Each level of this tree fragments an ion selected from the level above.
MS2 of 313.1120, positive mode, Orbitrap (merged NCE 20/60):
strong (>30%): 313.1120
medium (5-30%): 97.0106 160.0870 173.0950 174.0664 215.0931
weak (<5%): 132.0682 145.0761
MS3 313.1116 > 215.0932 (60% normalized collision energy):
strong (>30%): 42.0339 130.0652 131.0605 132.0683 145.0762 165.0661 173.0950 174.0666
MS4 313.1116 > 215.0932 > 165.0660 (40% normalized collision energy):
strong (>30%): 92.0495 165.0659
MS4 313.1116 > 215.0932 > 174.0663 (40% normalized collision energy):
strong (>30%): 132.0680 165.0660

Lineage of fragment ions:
C16H17N4OS+ -(C5H6S)-> C11H11N4O+ -(C2H3N)-> C9H8N3O+
1. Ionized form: [M+H]+
2. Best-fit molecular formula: C16H16N4OS
3. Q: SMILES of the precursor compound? c1(CNC(=O)Cc2cccs2)ccnc(-c2cnn(C)c2)c1
